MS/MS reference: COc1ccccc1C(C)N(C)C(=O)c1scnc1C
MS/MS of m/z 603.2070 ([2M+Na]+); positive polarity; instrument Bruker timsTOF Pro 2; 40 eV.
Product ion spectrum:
# MAJOR [above 30% of base peak]
313.0983
CCS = 231.8
